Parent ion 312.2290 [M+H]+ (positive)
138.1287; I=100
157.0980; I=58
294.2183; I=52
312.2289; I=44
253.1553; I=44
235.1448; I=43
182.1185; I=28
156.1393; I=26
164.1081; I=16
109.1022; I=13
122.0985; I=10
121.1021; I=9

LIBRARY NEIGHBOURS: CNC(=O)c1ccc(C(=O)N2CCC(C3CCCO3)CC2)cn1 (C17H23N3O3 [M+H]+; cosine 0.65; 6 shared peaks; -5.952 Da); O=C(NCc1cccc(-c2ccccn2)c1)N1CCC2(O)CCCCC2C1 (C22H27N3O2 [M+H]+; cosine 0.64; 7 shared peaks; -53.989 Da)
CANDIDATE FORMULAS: C13H30FN3O4 (-1.0 ppm), C16H29N3O3 (+2.7 ppm), C14H26FN7 (-5.3 ppm), C10H30N7O2P (+6.0 ppm), C11H27F2N7O (-9.0 ppm); 11 CHNOPSFCl formulas within 10 ppm
FORMULA: C16H29N3O3
PRECURSOR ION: C16H30N3O3+
NEUTRAL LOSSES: H2O (water) to 294.2183
SMILES: CCCNC(=O)CCNC(=O)N1CCC2(O)CCCCC2C1
NAME: 3-[(4a-hydroxy-decahydroisoquinoline-2-carbonyl)amino]-N-propylpropanamide
INSTRUMENT: Bruker timsTOF Pro 2
COLLISION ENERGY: 20/40/60 eV combined
CCS: 181.1
